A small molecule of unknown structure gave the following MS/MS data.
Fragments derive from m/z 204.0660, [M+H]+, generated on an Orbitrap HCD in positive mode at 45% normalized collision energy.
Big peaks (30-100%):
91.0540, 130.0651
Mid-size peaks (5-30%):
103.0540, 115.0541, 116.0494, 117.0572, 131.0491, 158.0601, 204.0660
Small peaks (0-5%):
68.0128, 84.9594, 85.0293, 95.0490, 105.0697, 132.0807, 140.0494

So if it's [M+H]+, the molecule itself is 204.0660 - 1.0073 = 203.0587 Da.
Note: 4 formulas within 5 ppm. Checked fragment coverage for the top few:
C6H12F3NOS -2.2 ppm, 0%
C11H9NO3 +2.4 ppm, 99%
C8H10FNO4 -3.3 ppm, 48%
C9H11F2NS +3.4 ppm, 64%
Checked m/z 158.0601 again - fits C10H8NO+ under C11H9NO3, nothing fits under C9H11F2NS.
Result: C11H9NO3 explains the most MS/MS signal at +2.4 ppm, RDBE 8.
So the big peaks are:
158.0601 C10H8NO+, loss of formic acid (or H2O + CO) (CH2O2)
130.0651 C9H8N+, loss of C2H2O3
91.0540 C7H7+, loss of C4H3NO3; benzyl/tropylium
The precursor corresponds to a C11H9NO3 species with structure O=C(O)c1ncc(Cc2ccccc2)o1.
Positional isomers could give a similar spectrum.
